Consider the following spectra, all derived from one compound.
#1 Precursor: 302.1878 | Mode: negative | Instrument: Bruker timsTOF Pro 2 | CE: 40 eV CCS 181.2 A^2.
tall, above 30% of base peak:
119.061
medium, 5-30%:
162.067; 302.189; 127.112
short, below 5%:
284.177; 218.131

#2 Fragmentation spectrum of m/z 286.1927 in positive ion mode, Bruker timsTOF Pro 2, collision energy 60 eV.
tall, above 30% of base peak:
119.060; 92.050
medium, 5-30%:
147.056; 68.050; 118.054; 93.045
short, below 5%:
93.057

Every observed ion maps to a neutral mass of 303.1951 from 302.1878 as [M-H]-; 303.1960 from 286.1927 as [M+H-H2O]+.
{"formula": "C17H25N3O2", "fragments": "from the [M+H-H2O]+ precursor, 147.056 C8H7N2O+, 119.060 C7H7N2+, 118.054 C7H6N2+, 92.050 C6H6N+, 68.050 C4H6N+", "name": "2-cyclopropyl-N-[2-(1-hydroxycyclopentyl)-2-methylpropyl]pyrimidine-5-carboxamide", "smiles": "CC(C)(CNC(=O)c1cnc(C2CC2)nc1)C1(O)CCCC1"}
